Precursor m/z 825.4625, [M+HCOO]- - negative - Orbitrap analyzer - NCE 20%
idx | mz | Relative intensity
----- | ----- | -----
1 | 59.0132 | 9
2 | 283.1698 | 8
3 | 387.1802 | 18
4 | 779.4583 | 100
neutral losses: CH2O2 (formic acid from the adduct) to 779.4583
formula: C42H68O13
class: Prenol lipids
groups: alcohol, glycoside
name: saikosaponin B
smiles: CC1OC(OC2CCC3(C)C(CCC4(C)C3C=CC3=C5CC(C)(C)CCC5(CO)C(O)CC34C)C2(C)CO)C(O)C(OC2OC(CO)C(O)C(O)C2O)C1O
main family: Apiaceae
